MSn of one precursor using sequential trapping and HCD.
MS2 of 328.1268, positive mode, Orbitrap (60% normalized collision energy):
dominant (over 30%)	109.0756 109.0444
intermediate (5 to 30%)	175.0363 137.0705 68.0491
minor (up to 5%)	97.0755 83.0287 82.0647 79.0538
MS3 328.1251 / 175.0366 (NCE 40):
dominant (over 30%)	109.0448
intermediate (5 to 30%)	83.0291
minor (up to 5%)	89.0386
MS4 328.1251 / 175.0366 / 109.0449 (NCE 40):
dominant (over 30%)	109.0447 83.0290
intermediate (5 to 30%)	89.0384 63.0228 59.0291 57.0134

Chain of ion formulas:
C15H17F3N3O2+, minus C7H11N3O gives C8H6F3O+
Q: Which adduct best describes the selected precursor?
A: [M+H]+
Q: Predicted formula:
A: C15H16F3N3O2
Q: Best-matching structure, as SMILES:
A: c1cccc(OC(F)(F)F)c1CNC(=O)Cn1nc(C)cc1C
